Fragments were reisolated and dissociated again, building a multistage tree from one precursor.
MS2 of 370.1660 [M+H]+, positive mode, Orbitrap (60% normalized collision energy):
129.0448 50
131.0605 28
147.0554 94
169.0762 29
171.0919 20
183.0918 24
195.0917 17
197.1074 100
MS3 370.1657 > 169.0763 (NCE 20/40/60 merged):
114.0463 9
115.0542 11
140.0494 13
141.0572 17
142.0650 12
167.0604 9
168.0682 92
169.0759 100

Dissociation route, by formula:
C22H20N5O+ -(C11H11N3O)-> C11H9N2+
- Formula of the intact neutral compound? C22H19N5O
- Structure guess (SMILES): O=C(c1cnc2ccccc2n1)N1CCC(c2ccc3cccnc3n2)CC1
